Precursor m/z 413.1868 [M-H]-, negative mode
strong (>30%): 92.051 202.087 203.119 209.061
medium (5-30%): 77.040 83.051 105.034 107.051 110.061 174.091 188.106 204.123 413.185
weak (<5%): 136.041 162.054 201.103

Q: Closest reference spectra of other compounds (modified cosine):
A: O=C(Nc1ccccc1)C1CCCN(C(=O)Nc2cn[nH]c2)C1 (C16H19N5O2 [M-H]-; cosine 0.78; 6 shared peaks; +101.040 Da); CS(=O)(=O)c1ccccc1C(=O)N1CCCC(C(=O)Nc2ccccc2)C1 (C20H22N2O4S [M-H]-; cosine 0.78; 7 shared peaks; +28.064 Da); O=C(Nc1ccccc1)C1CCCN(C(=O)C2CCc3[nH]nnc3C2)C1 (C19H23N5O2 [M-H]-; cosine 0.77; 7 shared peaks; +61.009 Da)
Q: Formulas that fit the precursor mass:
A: C26H26N2O3 (-0.6 ppm), C23H36Cl2S (+6.3 ppm), C13H28F2N8O3S (-7.8 ppm); 111 CHNOPSFCl formulas within 10 ppm
Q: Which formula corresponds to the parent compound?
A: C26H26N2O3
Q: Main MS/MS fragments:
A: 203.119 C12H15N2O-; 202.087 C12H12NO2-; 92.051 C6H6N-
Q: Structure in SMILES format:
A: O=C(Nc1ccccc1)C1CCN(C(=O)c2ccccc2OCc2ccccc2)CC1
Q: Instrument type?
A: Bruker timsTOF Pro 2
Q: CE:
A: 40 eV
Q: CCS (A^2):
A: 202.5
